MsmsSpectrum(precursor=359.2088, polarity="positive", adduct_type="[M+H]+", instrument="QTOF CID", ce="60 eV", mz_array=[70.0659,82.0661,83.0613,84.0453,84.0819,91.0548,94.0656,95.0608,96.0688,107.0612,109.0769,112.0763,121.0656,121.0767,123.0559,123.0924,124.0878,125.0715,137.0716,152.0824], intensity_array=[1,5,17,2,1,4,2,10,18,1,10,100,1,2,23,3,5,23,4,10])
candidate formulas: C13H32Cl2N6O (+0.2 ppm), C19H26N4O3 (+2.9 ppm), C15H31FO8 (+3.4 ppm), C13H28F2N4O5 (-3.5 ppm), C12H31FN6OS2 (+8.5 ppm); 44 CHNOPSFCl formulas within 10 ppm
formula: C19H26N4O3
precursor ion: C19H27N4O3+
fragments: 125.0715 C6H9N2O+, 123.0559 C6H7N2O+, 112.0763 C6H10NO+, 96.0688 C5H8N2+, 83.0613 C4H7N2+
groups: amide; tertiary amine; benzene ring; morpholine; imidazole
smiles: Cc1ccc(OCC(=O)NCC2OCCN(C)C2c2cncn2C)cc1
